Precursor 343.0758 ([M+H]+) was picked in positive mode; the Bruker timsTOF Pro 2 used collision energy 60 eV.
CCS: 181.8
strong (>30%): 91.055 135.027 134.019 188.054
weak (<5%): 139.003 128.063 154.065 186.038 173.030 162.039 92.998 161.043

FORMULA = C17H14N2O4S
GROUPS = carboxylic acid, amide, benzene ring, furan, thiazole
SMILES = CC(NC(=O)c1cc(C(=O)O)co1)c1nc(-c2ccccc2)cs1
NAME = 5-{[1-(4-phenyl-1,3-thiazol-2-yl)ethyl]carbamoyl}furan-3-carboxylic acid
